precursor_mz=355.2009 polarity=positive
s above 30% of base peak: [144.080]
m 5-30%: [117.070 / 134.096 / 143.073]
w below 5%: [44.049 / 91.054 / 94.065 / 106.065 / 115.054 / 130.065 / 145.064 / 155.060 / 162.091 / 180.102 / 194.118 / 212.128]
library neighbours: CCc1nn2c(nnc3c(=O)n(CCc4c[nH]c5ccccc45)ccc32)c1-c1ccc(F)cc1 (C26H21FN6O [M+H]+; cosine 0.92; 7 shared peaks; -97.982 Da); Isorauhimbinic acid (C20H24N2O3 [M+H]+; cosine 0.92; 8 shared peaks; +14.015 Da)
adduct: [M+H]+
formula: C21H26N2O3
class: Alkaloids and derivatives / Yohimbine alkaloids
np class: Alkaloids; Tryptophan alkaloids; Yohimbine-like alkaloids
smiles: COC(=O)C1C(O)CCC2CN3CCc4c([nH]c5ccccc45)C3CC21
main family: Apocynaceae
instrument: Orbitrap ID-X
collision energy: NCE 60%
